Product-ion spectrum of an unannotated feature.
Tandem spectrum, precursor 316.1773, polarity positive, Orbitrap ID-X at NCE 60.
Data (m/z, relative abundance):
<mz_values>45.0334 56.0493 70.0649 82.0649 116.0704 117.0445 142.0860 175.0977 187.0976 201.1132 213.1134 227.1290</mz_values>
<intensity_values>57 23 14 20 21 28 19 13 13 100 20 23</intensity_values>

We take [M+H]+, so the intact neutral weighs 316.1773 - 1.0073 = 315.1700 Da.
11 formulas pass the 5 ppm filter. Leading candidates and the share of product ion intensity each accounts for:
C16H21N5O2 +1.6 ppm, 100%
C13H22FN5O3 -2.0 ppm, 44%
C14H26N3O3P -3.7 ppm, 44%
C15H26ClN3O2 -4.2 ppm, 44%
We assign C16H21N5O2, which fits the MS/MS peaks best (+1.6 ppm; RDBE = 9).
Assign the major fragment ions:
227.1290 C13H15N4+, loss of C3H7NO2
213.1134 C12H13N4+, loss of C4H9NO2
201.1132 C11H13N4+, loss of C5H9NO2
117.0445 C7H5N2+, loss of C9H17N3O2
116.0704 C5H10NO2+, loss of C11H12N4
56.0493 C3H6N+, loss of C13H16N4O2
45.0334 C2H5O+, loss of C14H17N5O
Candidate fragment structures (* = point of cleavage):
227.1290 *CCN(CC*)c1cc(-n2cccc2)nc(C)n1
Answer: C16H21N5O2, COCC(=O)N1CCN(c2cc(-n3cccc3)nc(C)n2)CC1
Some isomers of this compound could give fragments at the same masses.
